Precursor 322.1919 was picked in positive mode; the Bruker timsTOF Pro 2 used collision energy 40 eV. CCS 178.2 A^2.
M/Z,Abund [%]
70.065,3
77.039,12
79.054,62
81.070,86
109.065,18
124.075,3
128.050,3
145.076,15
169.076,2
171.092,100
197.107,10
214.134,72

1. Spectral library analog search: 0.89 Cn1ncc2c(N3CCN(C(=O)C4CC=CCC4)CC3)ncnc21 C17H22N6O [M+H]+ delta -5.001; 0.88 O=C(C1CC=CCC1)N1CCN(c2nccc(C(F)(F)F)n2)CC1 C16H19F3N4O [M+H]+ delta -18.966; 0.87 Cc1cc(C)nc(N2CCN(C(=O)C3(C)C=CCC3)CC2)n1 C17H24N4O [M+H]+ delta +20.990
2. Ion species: [M+H]+
3. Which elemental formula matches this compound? C20H23N3O
4. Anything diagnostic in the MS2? 77.039 = phenyl
5. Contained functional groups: amide, benzene ring, pyridine, piperazine
6. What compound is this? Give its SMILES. O=C(C1CC12CCC2)N1CCN(c2ccc3ccccc3n2)CC1
